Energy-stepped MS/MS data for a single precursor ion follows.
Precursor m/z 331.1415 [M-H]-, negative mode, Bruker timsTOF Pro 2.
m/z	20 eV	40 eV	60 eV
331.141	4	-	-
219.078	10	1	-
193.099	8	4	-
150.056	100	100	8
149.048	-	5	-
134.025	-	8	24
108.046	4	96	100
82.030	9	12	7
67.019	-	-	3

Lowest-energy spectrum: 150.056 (C8H8NO2-) on top. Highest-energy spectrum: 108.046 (C6H6NO-) on top.
For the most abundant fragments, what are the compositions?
150.056 C8H8NO2-, 134.025 C7H4NO2-, 108.046 C6H6NO-, 82.030 C4H4NO-
Formula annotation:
C16H20N4O4
Name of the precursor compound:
N-{3-[2-({[(5-methyl-1,2-oxazol-3-yl)methyl]carbamoyl}amino)ethoxy]phenyl}acetamide
Compound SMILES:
CC(=O)Nc1cccc(OCCNC(=O)NCc2cc(C)on2)c1
